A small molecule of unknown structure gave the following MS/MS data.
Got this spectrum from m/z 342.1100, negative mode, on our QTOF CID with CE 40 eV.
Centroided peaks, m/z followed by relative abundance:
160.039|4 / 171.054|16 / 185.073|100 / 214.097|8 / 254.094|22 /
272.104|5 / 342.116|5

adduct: [M-H]-
formula: C17H17N3O5
smiles: O=C(O)C1CN(C(=O)c2ccc(-c3nc(C4CC4)no3)cc2)CCO1
name: 4-[4-(3-cyclopropyl-1,2,4-oxadiazol-5-yl)benzoyl]morpholine-2-carboxylic acid
